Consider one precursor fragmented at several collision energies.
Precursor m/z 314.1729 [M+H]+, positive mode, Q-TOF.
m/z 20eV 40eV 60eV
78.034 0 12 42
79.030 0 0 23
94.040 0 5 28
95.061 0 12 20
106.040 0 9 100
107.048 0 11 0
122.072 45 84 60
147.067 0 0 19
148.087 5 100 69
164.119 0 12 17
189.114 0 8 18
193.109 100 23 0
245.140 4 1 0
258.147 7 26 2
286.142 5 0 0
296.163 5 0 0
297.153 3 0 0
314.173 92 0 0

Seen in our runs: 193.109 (C9H13N4O+) tops the low-energy scan, 106.040 (C5H4N3+) tops the high-energy scan.
Fragments	258.147 C12H16N7+, 193.109 C9H13N4O+, 189.114 C10H13N4+, 148.087 C8H10N3+, 147.067 C7H7N4+, 122.072 C6H8N3+, 106.040 C5H4N3+, 94.040 C4H4N3+
Formula	C15H19N7O
Smiles	O=C(NC1(c2nnc[nH]2)CCC1)c1ccnc(N2CCCC2)n1
